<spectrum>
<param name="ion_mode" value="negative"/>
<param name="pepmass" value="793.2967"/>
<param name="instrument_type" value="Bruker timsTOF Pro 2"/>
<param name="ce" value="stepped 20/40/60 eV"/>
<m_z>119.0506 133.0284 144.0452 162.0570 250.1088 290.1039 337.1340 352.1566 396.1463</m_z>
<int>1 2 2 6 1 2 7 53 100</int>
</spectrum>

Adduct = [2M-H]-
Neutral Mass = 397.1525
Precursor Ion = C44H45N2O12-
Fragments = 396.1463 C22H22NO6-, 352.1566 C21H22NO4-, 162.0570 C9H8NO2-
Formula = C22H23NO6
Rdbe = 12
Groups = carboxylic acid; amide; methoxy; benzene ring
Smiles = COc1cc2c(cc1OC)C(CC(=O)O)N(C(=O)C1Cc3ccccc3O1)CC2
